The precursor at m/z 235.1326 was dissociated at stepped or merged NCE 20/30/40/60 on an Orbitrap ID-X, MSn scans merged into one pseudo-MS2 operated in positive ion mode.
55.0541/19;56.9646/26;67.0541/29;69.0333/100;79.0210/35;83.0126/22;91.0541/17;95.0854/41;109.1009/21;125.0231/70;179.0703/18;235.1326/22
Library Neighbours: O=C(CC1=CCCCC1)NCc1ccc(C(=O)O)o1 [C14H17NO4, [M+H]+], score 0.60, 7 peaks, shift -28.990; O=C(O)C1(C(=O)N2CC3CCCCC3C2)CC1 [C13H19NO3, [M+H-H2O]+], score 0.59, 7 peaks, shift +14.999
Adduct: [M+H-2H2O]+
Formula: C14H22O5
Fragments: 125.0231 C6H5O3+; 95.0854 C7H11+; 83.0126 C4H3O2+; 69.0333 C4H5O+; 67.0541 C5H7+
Groups: alcohol
Smiles: Cc1c(O)cc(CC(O)C(C)C(O)C(C)C)oc1=O
